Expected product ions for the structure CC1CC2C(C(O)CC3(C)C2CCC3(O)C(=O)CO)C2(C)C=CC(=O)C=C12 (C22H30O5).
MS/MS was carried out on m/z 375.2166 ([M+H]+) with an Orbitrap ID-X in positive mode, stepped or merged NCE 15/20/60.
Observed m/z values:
BIG PEAKS [above 30% of base peak]: 121.0646 [C8H9O+], 135.0802 [C9H11O+], 161.0959 [C11H13O+], 185.0959 [C13H13O+], 253.1582 [C18H21O+], 321.1845 [C22H25O2+], 339.1949 [C22H27O3+], 357.2052 [C22H29O4+]
